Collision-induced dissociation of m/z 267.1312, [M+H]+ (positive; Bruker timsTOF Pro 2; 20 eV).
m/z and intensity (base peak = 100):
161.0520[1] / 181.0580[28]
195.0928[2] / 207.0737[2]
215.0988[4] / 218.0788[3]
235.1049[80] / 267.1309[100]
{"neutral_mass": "266.1231", "precursor_ion": "C14H17F2N2O+", "fragments": "235.1049 C13H13F2N2+, 218.0788 C13H10F2N+, 181.0580 C9H7F2N2+", "neutral_losses": "CH4O (methanol) to 235.1049", "formula": "C14H16F2N2O", "rdbe": "7", "groups": "methoxy; aniline nitrogen; nitrile; benzene ring; piperidine", "smiles": "COC1CCN(c2cccc(C(F)F)c2C#N)CC1"}
